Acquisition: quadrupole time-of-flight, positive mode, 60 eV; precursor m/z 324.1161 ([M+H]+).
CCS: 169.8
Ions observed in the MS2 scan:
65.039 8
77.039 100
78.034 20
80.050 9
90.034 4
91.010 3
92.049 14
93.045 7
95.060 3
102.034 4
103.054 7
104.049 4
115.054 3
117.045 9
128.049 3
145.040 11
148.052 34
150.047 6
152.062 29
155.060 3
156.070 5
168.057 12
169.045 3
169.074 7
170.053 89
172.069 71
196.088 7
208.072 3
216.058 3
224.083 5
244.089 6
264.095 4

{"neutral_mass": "323.1081", "formula": "C15H15F2N3O3", "smiles": "COC(=O)C1CCn2c(nnc2C(F)(F)Oc2ccccc2)C1", "name": "methyl 3-[difluoro(phenoxy)methyl]-5H,6H,7H,8H-[1,2,4]triazolo[4,3-a]pyridine-7-carboxylate"}
